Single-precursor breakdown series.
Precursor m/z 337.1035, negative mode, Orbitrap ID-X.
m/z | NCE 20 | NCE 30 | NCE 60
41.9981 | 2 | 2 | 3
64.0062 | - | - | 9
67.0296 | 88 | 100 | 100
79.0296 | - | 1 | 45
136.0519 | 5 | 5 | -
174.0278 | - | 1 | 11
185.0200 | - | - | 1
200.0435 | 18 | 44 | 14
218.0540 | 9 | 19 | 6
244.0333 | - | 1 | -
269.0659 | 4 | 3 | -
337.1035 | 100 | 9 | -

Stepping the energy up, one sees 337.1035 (C14H12F3N6O-) lose its lead to 67.0296 (C3H3N2-).
{"adduct": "[M-H]-", "fragments": "200.0435 C8H5F3N3-; 79.0296 C4H3N2-; 67.0296 C3H3N2-", "formula": "C14H13F3N6O", "smiles": "Cn1nc(C(F)(F)F)c2cc(C(=O)NCCn3cccn3)cnc21"}
